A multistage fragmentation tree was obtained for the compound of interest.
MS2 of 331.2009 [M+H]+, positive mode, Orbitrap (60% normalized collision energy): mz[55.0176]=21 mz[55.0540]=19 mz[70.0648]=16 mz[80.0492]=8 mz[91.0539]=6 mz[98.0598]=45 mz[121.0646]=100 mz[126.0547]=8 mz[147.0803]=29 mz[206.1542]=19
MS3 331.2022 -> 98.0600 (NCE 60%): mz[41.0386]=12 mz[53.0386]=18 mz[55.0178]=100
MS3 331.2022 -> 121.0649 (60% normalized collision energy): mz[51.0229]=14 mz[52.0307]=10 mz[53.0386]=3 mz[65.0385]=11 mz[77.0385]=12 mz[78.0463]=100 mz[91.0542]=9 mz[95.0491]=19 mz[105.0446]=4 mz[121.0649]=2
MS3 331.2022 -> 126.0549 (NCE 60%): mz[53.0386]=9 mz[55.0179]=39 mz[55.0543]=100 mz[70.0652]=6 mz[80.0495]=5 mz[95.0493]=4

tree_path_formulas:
C19H27N2O3+ -(C14H19NO2)-> C5H8NO+
C19H27N2O3+ -(C11H18N2O2)-> C8H9O+
C19H27N2O3+ -(C13H19NO)-> C6H8NO2+
1. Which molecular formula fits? C19H26N2O3
2. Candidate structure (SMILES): COc1ccc(CC2CCCN(C(=O)C3CCNC(=O)C3)C2)cc1
